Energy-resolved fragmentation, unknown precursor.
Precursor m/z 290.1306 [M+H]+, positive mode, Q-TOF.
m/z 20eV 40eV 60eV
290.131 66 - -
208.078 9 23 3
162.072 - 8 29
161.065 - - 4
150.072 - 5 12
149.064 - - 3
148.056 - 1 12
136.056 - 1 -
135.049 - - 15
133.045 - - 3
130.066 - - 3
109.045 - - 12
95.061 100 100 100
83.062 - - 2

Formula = C15H16FN3O2
Smiles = Cn1ccnc1CN1CC(C(=O)O)Cc2cc(F)ccc21
